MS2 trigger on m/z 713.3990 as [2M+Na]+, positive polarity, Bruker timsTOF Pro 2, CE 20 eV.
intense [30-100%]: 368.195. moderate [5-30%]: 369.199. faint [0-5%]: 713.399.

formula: C19H27N3O3
